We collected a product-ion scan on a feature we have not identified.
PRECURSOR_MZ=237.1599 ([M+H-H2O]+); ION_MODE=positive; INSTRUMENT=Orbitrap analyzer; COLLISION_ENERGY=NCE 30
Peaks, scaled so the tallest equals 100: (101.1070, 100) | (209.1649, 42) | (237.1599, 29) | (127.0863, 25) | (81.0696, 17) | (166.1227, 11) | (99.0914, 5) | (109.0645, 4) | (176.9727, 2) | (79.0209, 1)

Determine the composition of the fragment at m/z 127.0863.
C6H11N2O+
Determine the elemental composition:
C13H22N2O3
How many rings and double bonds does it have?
4
Substructures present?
carboxylic acid, amide, tertiary amine, piperazine
Structure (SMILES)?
CN1CCN(C(=O)CC2(C(=O)O)CCCC2)CC1
